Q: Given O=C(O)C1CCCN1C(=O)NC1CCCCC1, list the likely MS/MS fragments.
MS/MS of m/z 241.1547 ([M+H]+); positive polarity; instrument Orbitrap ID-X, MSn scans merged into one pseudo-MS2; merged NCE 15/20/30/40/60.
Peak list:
**major (over 30%)** 70.065 [C4H8N+] 116.070 [C5H10NO2+]
**moderate (5 to 30%)** 55.054 [C4H7+] 241.155 [C12H21N2O3+]
**minor (up to 5%)** 83.085 [C6H11+]
